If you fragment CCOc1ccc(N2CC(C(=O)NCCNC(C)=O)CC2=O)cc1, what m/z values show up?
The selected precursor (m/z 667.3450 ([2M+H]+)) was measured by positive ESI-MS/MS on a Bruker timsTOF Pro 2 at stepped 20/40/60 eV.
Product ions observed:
m/z | abundance | annotation
:-: | :-: | :-:
86.0601 | 4 | C4H8NO+
143.0825 | 8 | C6H11N2O2+
150.0919 | 46 | C9H12NO+
185.0940 | 7 | C8H13N2O3+
292.1673 | 6 | C15H22N3O3+
334.1764 | 100 | C17H24N3O4+
CCS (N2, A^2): 254.5
